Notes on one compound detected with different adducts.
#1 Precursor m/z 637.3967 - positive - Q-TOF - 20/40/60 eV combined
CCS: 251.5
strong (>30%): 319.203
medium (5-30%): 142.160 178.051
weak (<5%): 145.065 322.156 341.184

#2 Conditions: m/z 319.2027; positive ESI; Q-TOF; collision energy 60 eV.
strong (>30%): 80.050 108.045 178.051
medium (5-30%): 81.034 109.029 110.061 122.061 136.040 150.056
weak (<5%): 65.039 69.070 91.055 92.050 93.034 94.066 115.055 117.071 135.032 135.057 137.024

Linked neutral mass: 318.1947 from 637.3967 as [2M+H]+, 318.1954 from 319.2027 as [M+H]+
Identify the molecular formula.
C18H26N2O3
Determine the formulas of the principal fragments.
from the [2M+H]+ precursor, 319.203 C18H27N2O3+, 178.051 C9H8NO3+, 142.160 C9H20N+
Structure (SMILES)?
CC(=O)Nc1ccc(O)c(C(=O)N2CCCC2CCC(C)C)c1
